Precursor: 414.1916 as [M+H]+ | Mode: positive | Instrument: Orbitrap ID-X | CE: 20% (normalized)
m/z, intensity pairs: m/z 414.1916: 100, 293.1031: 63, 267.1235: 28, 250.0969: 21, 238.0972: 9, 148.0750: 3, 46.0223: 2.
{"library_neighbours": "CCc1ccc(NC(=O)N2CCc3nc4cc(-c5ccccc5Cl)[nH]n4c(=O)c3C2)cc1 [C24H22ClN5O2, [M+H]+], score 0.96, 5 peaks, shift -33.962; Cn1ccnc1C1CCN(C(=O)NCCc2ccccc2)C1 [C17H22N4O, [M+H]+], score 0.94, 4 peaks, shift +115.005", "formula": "C24H23N5O2", "smiles": "CCc1cccc(NC(=O)N2CCc3nc4cc(-c5ccccc5)[nH]n4c(=O)c3C2)c1", "name": "N-(3-ethylphenyl)-9-oxo-2-phenyl-1,5,6,9-tetrahydropyrazolo[1,5-a]pyrido[4,3-d]pyrimidine-7(8H)-carboxamide"}
